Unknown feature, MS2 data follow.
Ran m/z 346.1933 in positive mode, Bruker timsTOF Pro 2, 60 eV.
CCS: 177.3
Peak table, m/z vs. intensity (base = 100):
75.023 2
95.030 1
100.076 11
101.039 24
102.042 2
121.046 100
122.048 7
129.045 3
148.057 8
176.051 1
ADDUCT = [M+H]+
FRAGMENTS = 148.057 C9H7FN+, 100.076 C5H10NO+
FORMULA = C19H24FN3O2
RDBE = 9
SMILES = Fc1ccc(-c2nc(CN3CCC(CN4CCOCC4)C3)co2)cc1
NAME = 4-[(1-{[2-(4-fluorophenyl)-1,3-oxazol-4-yl]methyl}pyrrolidin-3-yl)methyl]morpholine
